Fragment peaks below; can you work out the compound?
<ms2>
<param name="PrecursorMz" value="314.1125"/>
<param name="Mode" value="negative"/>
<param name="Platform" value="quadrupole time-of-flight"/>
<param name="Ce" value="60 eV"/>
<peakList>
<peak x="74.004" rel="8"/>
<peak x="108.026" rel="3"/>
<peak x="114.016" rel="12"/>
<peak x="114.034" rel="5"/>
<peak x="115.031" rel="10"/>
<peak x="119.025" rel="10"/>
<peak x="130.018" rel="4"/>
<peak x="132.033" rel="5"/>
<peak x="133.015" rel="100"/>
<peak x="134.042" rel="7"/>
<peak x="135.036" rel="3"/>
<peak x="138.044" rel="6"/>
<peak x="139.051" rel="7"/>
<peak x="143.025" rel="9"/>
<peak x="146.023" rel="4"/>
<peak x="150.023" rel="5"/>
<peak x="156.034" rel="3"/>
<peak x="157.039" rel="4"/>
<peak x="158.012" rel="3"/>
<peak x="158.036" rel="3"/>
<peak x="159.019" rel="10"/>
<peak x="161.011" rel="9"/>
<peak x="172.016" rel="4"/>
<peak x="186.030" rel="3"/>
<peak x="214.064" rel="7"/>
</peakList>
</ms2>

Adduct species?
[M-H]-
What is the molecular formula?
C14H16F3N3O2
SMILES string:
O=C(CN(C(=O)c1c[nH]c(C(F)(F)F)c1)C1CC1)NC1CC1
